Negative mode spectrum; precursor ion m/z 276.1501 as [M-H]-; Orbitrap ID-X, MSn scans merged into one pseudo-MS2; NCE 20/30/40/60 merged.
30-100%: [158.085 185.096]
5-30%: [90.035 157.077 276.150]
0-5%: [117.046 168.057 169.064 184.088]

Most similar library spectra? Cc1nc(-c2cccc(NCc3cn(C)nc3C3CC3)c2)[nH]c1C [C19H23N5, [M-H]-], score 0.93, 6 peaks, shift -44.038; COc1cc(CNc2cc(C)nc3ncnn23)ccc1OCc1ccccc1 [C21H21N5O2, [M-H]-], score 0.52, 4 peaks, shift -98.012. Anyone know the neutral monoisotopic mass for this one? 277.1579. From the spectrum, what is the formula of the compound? C18H19N3. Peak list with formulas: 185.096 C11H11N3-; 158.085 C10H10N2-; 157.077 C10H9N2-; 90.035 C6H4N-. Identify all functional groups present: aniline nitrogen, benzene ring, imidazole. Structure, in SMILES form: Cc1nc(-c2cccc(NCc3ccccc3)c2)[nH]c1C.
